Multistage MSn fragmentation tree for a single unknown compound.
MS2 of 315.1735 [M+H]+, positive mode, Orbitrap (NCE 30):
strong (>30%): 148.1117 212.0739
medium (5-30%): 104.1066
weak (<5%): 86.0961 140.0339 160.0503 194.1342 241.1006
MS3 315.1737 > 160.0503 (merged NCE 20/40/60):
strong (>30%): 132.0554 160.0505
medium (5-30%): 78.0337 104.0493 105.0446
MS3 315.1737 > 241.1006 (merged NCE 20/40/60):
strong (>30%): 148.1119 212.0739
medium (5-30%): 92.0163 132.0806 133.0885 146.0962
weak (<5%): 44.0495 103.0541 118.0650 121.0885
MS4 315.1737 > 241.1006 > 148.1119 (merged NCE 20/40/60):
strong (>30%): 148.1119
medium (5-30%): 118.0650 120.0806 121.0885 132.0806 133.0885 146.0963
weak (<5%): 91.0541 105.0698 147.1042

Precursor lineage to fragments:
C15H27N2O3S+ -(C4H10O)-> C11H17N2O2S+ -(CH3NO2S)-> C10H14N+
formula: C15H26N2O3S
smiles: CC(NCCC(C)(C)O)c1ccc(S(=O)(=O)N(C)C)cc1
